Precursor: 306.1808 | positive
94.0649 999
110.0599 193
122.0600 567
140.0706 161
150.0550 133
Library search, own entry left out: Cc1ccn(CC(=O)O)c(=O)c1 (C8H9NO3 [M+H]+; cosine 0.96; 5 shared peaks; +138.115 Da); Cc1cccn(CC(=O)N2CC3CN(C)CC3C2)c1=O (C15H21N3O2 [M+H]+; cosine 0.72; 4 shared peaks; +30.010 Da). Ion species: [M+H]+. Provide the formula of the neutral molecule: C16H23N3O3. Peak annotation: 122.0600 C7H8NO+; 110.0599 C6H8NO+; 94.0649 C6H8N+. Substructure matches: amide, lactam, pyridine, piperazine. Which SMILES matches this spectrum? Cc1ccn(CC(=O)N2CCNC(=O)C2CC(C)C)c(=O)c1. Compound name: 4-[2-(4-methyl-2-oxo-1,2-dihydropyridin-1-yl)acetyl]-3-(2-methylpropyl)piperazin-2-one. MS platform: Orbitrap ID-X. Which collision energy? 60% (normalized).
